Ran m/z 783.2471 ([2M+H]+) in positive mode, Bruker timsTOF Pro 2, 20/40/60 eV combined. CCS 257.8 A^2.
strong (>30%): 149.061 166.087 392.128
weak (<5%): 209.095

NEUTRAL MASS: 391.1202
PRECURSOR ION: C36H43N6O10S2+
FRAGMENTS: 166.087 C9H12NO2+
FORMULA: C18H21N3O5S
RDBE: 10
GROUPS: sulfonamide; urea; benzene ring
SMILES: CC(NC(=O)NCCc1ccc2c(c1)OCO2)c1cccc(S(N)(=O)=O)c1
